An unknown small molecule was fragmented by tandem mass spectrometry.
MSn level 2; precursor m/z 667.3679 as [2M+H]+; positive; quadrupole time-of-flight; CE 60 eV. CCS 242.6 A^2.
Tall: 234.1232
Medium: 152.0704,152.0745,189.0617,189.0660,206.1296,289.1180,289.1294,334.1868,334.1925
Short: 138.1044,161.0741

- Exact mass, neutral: 333.1801
- Precursor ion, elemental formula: C32H47N10O6+
- Major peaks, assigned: 334.1868 C16H24N5O3+, 289.1294 C14H17N4O3+, 234.1232 C12H16N3O2+, 189.0660 C10H9N2O2+, 152.0704 C8H10NO2+
- Assign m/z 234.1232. C12H16N3O2+
- Candidate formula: C16H23N5O3
- Rings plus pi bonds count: 8
- Functional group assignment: amide; lactam; piperazine; imidazole
- Suggested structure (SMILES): CCN1C(=O)CCC(C(=O)N2CCNC(=O)C2)C1c1nccn1C
